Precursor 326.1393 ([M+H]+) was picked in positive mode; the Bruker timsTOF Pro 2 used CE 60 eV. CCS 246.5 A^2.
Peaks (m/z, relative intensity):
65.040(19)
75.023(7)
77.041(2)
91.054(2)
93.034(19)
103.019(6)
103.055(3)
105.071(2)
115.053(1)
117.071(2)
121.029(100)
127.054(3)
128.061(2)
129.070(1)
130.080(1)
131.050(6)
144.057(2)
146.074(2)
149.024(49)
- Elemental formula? C19H19NO4
- Canonical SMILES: COc1cccc2c1CCN(C(=O)c1cccc(C(=O)O)c1)CC2
